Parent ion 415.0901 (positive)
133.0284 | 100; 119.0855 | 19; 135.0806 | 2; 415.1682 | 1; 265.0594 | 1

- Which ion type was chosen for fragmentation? [M+H]+
- Formula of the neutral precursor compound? C21H13F3N2O4
- What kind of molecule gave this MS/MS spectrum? Benzofurans / Benzofuranones
- What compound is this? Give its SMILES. O=C1OC(OC(=O)c2cccnc2Nc2cccc(C(F)(F)F)c2)c2ccccc21
- Exam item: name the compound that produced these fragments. Talniflumate
- MS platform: Orbitrap ID-X
- CE: NCE 30
